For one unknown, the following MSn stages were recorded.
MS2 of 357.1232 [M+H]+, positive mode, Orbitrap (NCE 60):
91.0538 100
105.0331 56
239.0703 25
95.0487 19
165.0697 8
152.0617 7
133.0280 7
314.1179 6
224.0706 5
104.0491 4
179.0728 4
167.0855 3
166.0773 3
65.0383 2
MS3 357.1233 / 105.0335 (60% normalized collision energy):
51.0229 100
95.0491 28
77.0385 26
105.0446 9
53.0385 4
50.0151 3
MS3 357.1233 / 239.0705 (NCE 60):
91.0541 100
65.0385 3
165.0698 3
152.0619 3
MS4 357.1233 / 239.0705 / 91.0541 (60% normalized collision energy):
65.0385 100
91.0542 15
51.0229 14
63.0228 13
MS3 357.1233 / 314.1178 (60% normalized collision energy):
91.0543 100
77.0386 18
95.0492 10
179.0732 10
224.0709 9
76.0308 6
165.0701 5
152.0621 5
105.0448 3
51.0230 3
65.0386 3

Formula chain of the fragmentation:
C22H17N2O3+, minus C15H12N2O2 gives C7H5O+
C22H17N2O3+, minus CHNO gives C21H16NO2+
1. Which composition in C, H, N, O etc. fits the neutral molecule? C22H16N2O3
2. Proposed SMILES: O=C(OCc1ccccc1)c1cccc(-c2nnc(-c3ccccc3)o2)c1
